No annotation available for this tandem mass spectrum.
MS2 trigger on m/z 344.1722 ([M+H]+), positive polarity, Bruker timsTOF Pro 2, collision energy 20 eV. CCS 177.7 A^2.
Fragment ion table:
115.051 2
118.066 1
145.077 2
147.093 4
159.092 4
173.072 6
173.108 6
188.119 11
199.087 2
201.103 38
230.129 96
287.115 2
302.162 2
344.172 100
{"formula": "C17H21N5O3", "smiles": "COCc1noc(CNC2CC(=O)N(C3CC3)C2c2cccnc2)n1"}
